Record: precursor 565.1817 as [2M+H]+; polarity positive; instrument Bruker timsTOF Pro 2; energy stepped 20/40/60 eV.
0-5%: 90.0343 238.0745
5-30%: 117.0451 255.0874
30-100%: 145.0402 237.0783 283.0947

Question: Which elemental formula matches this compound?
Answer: C13H10N6O2
Question: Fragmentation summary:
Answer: 283.0947 C13H11N6O2+, 90.0343 C6H4N+
Question: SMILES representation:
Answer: O=C(Nc1cnccc1O)c1cccc(-n2cnnn2)c1
